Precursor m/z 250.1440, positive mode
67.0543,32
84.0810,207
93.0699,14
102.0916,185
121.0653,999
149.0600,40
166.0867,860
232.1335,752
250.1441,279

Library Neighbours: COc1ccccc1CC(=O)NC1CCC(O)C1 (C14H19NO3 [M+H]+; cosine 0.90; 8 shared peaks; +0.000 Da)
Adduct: [M+H]+
Formula: C14H19NO3
Fragments: 232.1335 C14H18NO2+, 166.0867 C9H12NO2+, 121.0653 C8H9O+, 102.0916 C5H12NO+, 84.0810 C5H10N+
Smiles: CC(C(=O)NC1CCC(O)C1)c1cccc(O)c1
Instrument: Bruker timsTOF Pro 2
Collision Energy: 20 eV
Ccs: 159.3
